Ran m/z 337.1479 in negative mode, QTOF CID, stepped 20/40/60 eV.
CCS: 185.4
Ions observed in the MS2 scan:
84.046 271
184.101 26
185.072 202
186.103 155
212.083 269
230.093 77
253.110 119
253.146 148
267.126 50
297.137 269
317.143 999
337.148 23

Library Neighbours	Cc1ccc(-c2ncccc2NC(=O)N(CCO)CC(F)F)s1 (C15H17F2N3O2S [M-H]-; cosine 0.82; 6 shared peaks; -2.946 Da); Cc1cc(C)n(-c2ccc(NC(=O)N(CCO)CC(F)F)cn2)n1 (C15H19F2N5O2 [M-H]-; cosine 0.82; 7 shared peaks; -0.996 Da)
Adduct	[M-H]-
Candidate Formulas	C16H20F2N4O2 (-0.8 ppm), C11H23F5N4S (-3.5 ppm), C15H28Cl2N2O2 (+7.1 ppm), C14H26O9 (-7.4 ppm), C13H24ClFN4O3 (+9.1 ppm); 48 CHNOPSFCl formulas within 10 ppm
Formula	C16H20F2N4O2
Precursor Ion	C16H19F2N4O2-
Fragments	317.143 C16H18FN4O2-; 297.137 C16H17N4O2-; 253.146 C15H17N4-; 253.110 C14H13N4O-; 212.083 C12H10N3O-; 186.103 C11H12N3-; 185.072 C11H9N2O-; 84.046 C4H6NO-
Neutral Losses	FH (hydrogen fluoride) to 317.143
Smiles	c1cc(C)cc(C)c1-n1cc(NC(=O)N(CCO)CC(F)F)cn1
